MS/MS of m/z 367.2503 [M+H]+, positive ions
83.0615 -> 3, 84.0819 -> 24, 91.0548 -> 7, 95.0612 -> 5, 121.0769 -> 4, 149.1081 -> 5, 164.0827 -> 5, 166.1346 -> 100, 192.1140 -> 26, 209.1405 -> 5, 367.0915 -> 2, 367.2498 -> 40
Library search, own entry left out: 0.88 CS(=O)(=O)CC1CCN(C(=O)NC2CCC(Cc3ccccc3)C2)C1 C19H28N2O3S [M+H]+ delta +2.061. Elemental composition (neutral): C22H30N4O. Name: N-(3-benzylcyclopentyl)-4-(1-methyl-1H-pyrazol-5-yl)piperidine-1-carboxamide. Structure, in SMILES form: Cn1nccc1C1CCN(C(=O)NC2CCC(Cc3ccccc3)C2)CC1. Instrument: Bruker timsTOF Pro 2. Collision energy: stepped 20/40/60 eV. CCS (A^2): 182.7.
